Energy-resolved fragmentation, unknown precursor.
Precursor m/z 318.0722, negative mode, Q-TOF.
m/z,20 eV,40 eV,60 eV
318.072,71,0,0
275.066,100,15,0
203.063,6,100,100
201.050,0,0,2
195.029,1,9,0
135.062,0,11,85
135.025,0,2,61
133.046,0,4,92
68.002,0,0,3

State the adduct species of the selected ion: [M-H]-
Product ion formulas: 275.066 C14H12FN2OS-; 135.062 C9H8F-; 135.025 C8H4FO-; 133.046 C9H6F-
What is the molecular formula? C15H14FN3O2S
Inferred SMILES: c1(F)ccc(C2(C(=O)Nc3nc(CC(N)=O)cs3)CC2)cc1
